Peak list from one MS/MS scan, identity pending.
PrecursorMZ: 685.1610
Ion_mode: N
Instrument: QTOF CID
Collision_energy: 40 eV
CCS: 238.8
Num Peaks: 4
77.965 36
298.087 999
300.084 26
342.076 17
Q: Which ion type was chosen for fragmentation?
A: [2M-H]-
Q: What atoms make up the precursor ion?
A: C26H33N6O12S2-
Q: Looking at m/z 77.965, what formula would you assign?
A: NO2S-
Q: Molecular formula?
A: C13H17N3O6S
Q: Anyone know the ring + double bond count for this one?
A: 7
Q: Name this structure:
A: 2-methoxy-2-methyl-2-[(1-sulfamoyl-2,3-dihydro-1H-indol-6-yl)carbamoyl]acetic acid
Q: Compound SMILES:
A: COC(C)(C(=O)O)C(=O)Nc1ccc2c(c1)N(S(N)(=O)=O)CC2
